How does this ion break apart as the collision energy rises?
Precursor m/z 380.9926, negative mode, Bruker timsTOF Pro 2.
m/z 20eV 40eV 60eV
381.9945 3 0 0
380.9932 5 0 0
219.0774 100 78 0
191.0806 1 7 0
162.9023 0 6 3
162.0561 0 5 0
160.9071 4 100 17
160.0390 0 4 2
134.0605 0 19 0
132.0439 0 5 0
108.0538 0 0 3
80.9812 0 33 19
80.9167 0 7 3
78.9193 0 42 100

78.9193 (Br-) becomes the base peak at high energy, while 219.0774 (C11H11N2O3-) holds that role at low energy.
Ionization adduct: [M-H]-
What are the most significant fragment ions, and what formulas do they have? 219.0774 C11H11N2O3-, 160.9071 C4H2BrS-, 134.0605 C8H8NO-, 80.9812 C4HS-, 78.9193 Br-
Identify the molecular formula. C15H15BrN2O3S
Write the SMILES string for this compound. COc1cccc(CNC(=O)CNC(=O)c2ccc(Br)s2)c1
